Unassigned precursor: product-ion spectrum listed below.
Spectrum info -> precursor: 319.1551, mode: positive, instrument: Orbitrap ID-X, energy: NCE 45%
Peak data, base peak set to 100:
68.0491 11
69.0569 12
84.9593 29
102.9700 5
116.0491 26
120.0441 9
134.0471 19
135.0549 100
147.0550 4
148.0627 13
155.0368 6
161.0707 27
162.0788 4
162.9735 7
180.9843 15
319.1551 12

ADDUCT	[M+H]+
FORMULA	C19H18N4O
SMILES	O=C(NCCn1ccc2ccccc21)Nc1c[nH]c2ccccc12
